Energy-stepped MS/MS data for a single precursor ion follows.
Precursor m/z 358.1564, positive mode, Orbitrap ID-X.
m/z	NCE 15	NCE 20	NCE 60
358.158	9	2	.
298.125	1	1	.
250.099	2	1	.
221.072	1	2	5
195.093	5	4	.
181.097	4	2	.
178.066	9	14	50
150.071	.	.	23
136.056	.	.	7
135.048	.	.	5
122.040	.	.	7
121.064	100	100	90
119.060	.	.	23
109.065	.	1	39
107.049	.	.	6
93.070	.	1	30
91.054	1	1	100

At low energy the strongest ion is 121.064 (C8H9O+), but at high energy 91.054 (C7H7+) outgrows it.
Precursor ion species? [M+H]+
Proposed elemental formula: C19H20FN3O3
What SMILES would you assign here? COc1ccccc1CNC(=O)NC1CC(=O)N(c2cccc(F)c2)C1
